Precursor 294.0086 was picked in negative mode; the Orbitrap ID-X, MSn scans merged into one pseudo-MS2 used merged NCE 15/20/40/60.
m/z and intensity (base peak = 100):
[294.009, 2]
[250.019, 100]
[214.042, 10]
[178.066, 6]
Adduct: [M-H]-
Candidate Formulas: C7H12F3NO4S2 (-0.4 ppm), C6H15Cl2N3O4S (-0.5 ppm), C8H5F4N5OS (+2.7 ppm), C14H11Cl2NO2 (-2.7 ppm); 28 CHNOPSFCl formulas within 5 ppm
Formula: C14H11Cl2NO2
Precursor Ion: C14H10Cl2NO2-
Fragments: 250.019 C13H10Cl2N-; 214.042 C13H9ClN-; 178.066 C13H8N-
Class: Halobenzenes
Smiles: O=C(O)Cc1ccccc1Nc1c(Cl)cccc1Cl
Name: diclofenac
